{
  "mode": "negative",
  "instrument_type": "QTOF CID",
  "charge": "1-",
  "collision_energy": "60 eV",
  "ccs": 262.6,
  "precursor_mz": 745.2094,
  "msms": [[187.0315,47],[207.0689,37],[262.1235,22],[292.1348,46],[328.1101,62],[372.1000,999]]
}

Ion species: [2M-H]-
Neutral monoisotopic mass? 373.1081
Give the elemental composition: C20H20ClNO4
Peak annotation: 372.1000 C20H19ClNO4-, 328.1101 C19H19ClNO2-, 187.0315 C12H8Cl-
Enter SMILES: O=C(NC(C(=O)O)C1CCCOC1)c1cc(-c2ccccc2)ccc1Cl
